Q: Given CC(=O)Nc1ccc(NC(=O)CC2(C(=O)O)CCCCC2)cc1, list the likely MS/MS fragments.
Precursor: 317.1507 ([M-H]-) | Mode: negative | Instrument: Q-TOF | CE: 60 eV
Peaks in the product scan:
| M/Z | rel_int | ion |
| :-: | :-: | :-: |
| 149.072 | 100 | C8H9N2O- |
| 106.054 | 93 | C6H6N2- |
| 133.041 | 25 | C7H5N2O- |
| 148.064 | 14 |  |
| 107.063 | 7 | C6H7N2- |
| 105.045 | 4 | C6H5N2- |
| 123.080 | 3 |  |
| 131.060 | 2 | C8H7N2- |
CCS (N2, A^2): 182.4
